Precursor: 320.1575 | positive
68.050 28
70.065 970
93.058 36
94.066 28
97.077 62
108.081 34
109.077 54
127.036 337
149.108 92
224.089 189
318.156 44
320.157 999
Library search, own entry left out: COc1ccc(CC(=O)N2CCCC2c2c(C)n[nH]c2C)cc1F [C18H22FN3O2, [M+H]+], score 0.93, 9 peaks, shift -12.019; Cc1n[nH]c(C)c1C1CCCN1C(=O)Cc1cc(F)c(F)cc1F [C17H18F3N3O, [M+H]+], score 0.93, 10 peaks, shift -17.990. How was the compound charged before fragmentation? [M+H]+. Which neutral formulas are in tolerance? C9H21ClF3N7 (+1.0 ppm), C14H20F3N3O2 (-1.7 ppm), C17H19F2N3O (+1.9 ppm), C10H22N7O3P (-6.1 ppm); 29 CHNOPSFCl formulas within 10 ppm. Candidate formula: C17H19F2N3O. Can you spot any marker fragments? 70.065 = pyrrolinium (proline/pyrrolidine immonium). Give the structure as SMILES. Cc1n[nH]c(C)c1C1CCCN1C(=O)Cc1ccc(F)c(F)c1. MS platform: Bruker timsTOF Pro 2. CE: 20/40/60 eV combined. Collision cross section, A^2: 171.4.
